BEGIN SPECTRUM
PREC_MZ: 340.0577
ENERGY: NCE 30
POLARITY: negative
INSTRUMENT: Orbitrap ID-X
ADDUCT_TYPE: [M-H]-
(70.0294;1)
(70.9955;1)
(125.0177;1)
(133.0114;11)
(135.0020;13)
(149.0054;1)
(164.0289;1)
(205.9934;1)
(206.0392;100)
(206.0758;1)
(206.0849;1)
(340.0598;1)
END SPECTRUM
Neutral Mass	341.0657
Formula	C17H15N3OS2
Name	2-(1-benzothiophen-2-yl)-1-({[1,3]thiazolo[4,5-c]pyridin-2-yl}amino)propan-2-ol
Smiles	CC(O)(CNc1nc2cnccc2s1)c1cc2ccccc2s1
